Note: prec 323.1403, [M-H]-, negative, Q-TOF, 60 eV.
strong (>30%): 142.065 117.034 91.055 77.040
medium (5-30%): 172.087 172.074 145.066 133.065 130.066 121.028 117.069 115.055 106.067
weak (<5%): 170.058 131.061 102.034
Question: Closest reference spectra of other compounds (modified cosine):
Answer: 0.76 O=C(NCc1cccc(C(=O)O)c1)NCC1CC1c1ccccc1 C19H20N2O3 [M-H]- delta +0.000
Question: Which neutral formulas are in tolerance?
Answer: C19H20N2O3 (+0.6 ppm), C13H26Cl2N4O (-2.4 ppm), C16H24ClF3O (+2.5 ppm); 44 CHNOPSFCl formulas within 10 ppm
Question: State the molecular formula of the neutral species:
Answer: C19H20N2O3
Question: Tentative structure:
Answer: O=C(NCc1ccc(C(=O)O)cc1)NCC1CC1c1ccccc1
Question: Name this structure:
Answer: 4-{[({[(1S,2S)-2-phenylcyclopropyl]methyl}carbamoyl)amino]methyl}benzoic acid
